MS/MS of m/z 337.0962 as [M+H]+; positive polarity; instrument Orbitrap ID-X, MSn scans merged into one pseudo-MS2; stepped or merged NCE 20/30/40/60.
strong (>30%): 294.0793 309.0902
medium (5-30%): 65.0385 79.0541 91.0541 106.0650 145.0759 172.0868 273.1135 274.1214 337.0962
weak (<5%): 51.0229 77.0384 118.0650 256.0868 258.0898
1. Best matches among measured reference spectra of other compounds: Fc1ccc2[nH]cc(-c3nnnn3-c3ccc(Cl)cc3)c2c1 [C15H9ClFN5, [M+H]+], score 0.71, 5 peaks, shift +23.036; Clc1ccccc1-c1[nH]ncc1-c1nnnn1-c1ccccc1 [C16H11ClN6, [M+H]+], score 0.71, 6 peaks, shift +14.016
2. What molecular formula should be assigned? C17H13ClN6
3. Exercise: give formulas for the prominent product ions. 145.0759 C9H9N2+; 91.0541 C7H7+; 79.0541 C6H7+
4. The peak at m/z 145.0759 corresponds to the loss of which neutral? C8H5ClN4
5. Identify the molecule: 5-[1-(4-chlorophenyl)-1H-pyrazol-4-yl]-1-(4-methylphenyl)-1H-tetraazole
6. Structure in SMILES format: n1nc(-c2cnn(-c3ccc(Cl)cc3)c2)n(-c2ccc(C)cc2)n1
